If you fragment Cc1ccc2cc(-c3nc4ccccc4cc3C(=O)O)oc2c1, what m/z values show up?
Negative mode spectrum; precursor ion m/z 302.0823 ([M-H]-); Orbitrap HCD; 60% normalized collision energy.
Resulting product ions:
154.065; 21 / 168.045; 107 / 229.089; 156 <C17H11N-> / 230.096; 423 <C17H12N-> /
258.091; 999 <C18H12NO->
